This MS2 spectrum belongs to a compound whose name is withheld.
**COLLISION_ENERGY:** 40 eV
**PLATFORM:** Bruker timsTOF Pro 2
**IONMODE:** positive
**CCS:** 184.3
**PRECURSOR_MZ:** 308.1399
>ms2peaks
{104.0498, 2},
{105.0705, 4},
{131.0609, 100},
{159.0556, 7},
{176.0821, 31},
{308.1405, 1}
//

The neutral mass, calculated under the [M+H]+ assumption, is 308.1399 - 1.0073 = 307.1326 Da.
Note: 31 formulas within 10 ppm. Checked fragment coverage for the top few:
C11H17N9S -0.5 ppm, 100%
C18H17N3O2 +1.8 ppm, 100%
C15H18FN3O3 -1.9 ppm, 100%
C16H22NO3P -3.6 ppm, 100%
C13H18ClN7 +4.6 ppm, 100%
Product-ion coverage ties C18H17N3O2 with C11H17N9S; formula assigned as C18H17N3O2 (+1.8 ppm, RDBE 12).
Reading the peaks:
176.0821 C9H10N3O+, loss of C9H8O
159.0556 C9H7N2O+, loss of C9H11NO
131.0609 C8H7N2+, loss of C10H11NO2
105.0705 C8H9+, loss of C10H9N3O2
It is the C18H17N3O2 compound drawn as Cc1ccc2c(c1)C(NC(=O)Cc1c[nH]c3ncccc13)CO2.
